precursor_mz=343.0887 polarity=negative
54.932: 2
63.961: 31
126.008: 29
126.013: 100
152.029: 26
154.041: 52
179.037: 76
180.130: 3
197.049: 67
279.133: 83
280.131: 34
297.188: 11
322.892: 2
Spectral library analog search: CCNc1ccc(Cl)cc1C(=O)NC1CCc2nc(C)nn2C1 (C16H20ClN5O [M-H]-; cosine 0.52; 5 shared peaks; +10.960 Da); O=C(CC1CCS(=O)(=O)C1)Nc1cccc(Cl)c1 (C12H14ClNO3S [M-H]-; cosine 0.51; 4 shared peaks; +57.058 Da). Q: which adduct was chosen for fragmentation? [M-H]-. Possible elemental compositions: C15H21ClN2O3S (-0.5 ppm), C22H17O2P (-1.9 ppm), C16H22ClO4P (+4.5 ppm); 94 CHNOPSFCl formulas within 10 ppm. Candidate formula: C15H21ClN2O3S. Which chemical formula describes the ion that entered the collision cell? C15H20ClN2O3S-. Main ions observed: 197.049 C9H10ClN2O-, 179.037 C9H8ClN2-, 126.013 C6H5ClN-, 63.961 O2S-. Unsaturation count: 6. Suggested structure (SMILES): O=C(NCC1CCS(=O)(=O)CC1)c1cc(Cl)ccc1NCC. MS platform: Bruker timsTOF Pro 2. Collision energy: 40 eV. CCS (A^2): 203.3.
